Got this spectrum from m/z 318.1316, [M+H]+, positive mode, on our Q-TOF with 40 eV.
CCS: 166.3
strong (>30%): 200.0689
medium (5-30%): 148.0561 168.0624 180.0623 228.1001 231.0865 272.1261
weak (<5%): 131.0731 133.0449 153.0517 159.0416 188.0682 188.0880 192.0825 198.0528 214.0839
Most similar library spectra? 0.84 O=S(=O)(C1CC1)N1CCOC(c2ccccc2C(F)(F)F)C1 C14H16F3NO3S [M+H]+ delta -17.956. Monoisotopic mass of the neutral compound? 317.1239. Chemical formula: C15H18F3NO3. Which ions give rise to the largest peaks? 272.1261 C14H17F3NO+; 231.0865 C11H12F3NO+; 228.1001 C12H13F3N+; 200.0689 C10H9F3N+; 180.0623 C10H8F2N+. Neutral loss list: CH2O2 (formic acid (or H2O + CO)) to 272.1261. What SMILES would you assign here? CCC(C(=O)O)N1CCOC(c2ccccc2C(F)(F)F)C1. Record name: 2-{2-[2-(trifluoromethyl)phenyl]morpholin-4-yl}butanoic acid.
